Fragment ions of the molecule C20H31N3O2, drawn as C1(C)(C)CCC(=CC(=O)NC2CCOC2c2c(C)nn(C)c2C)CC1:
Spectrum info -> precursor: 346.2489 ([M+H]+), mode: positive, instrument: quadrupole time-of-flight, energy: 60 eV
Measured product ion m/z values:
79.0556 32
81.0346 10
81.0710 100
91.0551 26
93.0712 7
95.0863 14
105.0706 15
107.0864 60
109.0767 20
109.1017 19
111.0924 29
123.0925 29
123.1175 12
151.1125 36
161.1073 7
166.1346 13
